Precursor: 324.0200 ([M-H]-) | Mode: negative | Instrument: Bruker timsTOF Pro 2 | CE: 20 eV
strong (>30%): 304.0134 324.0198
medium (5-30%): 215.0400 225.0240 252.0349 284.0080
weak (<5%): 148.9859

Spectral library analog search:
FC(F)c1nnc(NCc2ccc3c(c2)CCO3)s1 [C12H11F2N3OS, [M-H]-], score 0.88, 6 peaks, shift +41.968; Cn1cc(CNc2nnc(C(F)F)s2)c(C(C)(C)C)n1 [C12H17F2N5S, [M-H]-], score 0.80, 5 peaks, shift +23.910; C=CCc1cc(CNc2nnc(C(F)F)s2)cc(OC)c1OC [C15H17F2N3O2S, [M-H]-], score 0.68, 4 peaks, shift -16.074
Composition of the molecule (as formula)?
C12H9F2N5S2
Which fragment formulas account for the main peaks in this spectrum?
304.0134 C12H7FN5S2-; 284.0080 C12H6N5S2-
Which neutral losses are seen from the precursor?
FH (hydrogen fluoride) to 304.0134
Proposed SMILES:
FC(F)c1nnc(NCc2csc(-c3ccccn3)n2)s1
